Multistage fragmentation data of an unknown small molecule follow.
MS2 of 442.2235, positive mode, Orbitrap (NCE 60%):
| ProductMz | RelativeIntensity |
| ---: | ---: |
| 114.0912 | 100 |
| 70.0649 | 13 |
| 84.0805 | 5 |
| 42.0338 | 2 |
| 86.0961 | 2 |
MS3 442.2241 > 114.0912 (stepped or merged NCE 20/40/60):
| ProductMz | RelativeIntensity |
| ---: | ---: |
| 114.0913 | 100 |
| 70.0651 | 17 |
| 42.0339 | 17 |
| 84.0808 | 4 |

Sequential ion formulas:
C26H28N5O2+ -(C20H16N4O)-> C6H12NO+
Precursor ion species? [M+H]+. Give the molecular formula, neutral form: C26H27N5O2. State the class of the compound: Quinolines and derivatives. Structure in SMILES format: c1ccc(-c2nn3c(c2-c2ccnc4cc(OCCN5CCOCC5)ccc24)CCC3)nc1.
